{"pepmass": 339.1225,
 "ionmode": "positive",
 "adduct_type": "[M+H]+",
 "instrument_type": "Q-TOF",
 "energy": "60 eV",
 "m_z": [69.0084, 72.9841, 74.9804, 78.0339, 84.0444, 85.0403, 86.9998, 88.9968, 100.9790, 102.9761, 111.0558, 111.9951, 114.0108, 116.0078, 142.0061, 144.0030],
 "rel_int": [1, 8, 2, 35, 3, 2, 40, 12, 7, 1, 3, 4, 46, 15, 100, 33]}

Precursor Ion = C15H20ClN4O3+
Formula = C15H19ClN4O3
Rdbe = 8
Groups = amide; morpholine; aryl chloride
Smiles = CC(C)c1nnc(C2CN(C(=O)c3cc(Cl)cn3C)CCO2)o1
Name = 4-(4-chloro-1-methyl-1H-pyrrole-2-carbonyl)-2-[5-(propan-2-yl)-1,3,4-oxadiazol-2-yl]morpholine
